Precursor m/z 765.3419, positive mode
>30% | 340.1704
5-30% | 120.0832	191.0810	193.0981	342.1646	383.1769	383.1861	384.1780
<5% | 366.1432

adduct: [2M+H]+
formula: C17H26N4O4S
precursor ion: C34H53N8O8S2+
rdbe: 7
smiles: CCS(=O)(=O)N1CCC(NC(=O)C(Cc2ccccc2)NC(N)=O)CC1
instrument: Bruker timsTOF Pro 2
collision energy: 40 eV
ccs: 261.2
